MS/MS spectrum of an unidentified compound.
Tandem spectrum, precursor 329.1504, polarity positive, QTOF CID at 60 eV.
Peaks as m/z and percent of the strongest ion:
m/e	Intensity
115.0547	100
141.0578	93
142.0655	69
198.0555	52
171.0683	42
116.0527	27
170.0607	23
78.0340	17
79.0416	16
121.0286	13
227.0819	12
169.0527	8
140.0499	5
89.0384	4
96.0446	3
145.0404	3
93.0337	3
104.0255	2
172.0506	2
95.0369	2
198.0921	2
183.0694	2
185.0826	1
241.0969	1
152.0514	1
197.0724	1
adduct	[M+H]+
neutral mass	328.1423
precursor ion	C18H21N2O4+
fragments	198.0555 C12H8NO2+; 171.0683 C11H9NO+; 170.0607 C11H8NO+; 142.0655 C10H8N+; 141.0578 C10H7N+; 121.0286 C7H5O2+; 79.0416 C5H5N+; 78.0340 C5H4N+
formula	C18H20N2O4
rdbe	10
groups	amide, methoxy, benzene ring, pyridine, morpholine
smiles	COCC1CN(C(=O)c2ccc(Oc3cccnc3)cc2)CCO1
